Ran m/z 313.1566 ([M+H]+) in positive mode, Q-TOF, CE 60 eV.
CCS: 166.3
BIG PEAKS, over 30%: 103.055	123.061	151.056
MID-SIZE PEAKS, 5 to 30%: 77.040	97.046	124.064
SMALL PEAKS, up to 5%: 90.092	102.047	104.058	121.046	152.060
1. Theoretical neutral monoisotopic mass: 312.1485
2. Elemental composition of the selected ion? C15H22FN2O4+
3. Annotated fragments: 151.056 C9H8FO+; 123.061 C8H8F+; 97.046 C6H6F+
4. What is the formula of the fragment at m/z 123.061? C8H8F+
5. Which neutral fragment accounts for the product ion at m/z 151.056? C6H14N2O3
6. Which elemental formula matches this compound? C15H21FN2O4
7. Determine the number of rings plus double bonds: 6
8. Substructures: alcohol; urea; benzene ring; aryl fluoride
9. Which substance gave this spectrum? 1-[2-(6-fluoro-2,4-dihydro-1,3-benzodioxin-8-yl)ethyl]-3-(3-hydroxy-2-methylpropyl)urea
10. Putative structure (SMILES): CC(CO)CNC(=O)NCCc1cc(F)cc2c1OCOC2
